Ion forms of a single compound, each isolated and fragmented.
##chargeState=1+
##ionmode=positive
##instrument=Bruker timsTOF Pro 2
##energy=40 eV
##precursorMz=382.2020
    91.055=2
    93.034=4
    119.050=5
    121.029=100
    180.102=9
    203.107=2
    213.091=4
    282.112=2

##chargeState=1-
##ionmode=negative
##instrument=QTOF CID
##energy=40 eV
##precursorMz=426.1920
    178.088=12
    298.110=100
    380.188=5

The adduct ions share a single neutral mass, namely 381.1947 from 382.2020 as [M+H]+, 381.1938 from 426.1920 as [M+HCOO]-.
{"formula": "C23H27NO4", "fragments": "from the [M+HCOO]- precursor, 380.188 C23H26NO4-; 298.110 C17H16NO4-; 178.088 C10H12NO2-", "smiles": "O=C(c1ccc(OC2CCCCC2)cc1)N1CCOC(c2cccc(O)c2)C1", "name": "3-{4-[4-(cyclohexyloxy)benzoyl]morpholin-2-yl}phenol"}
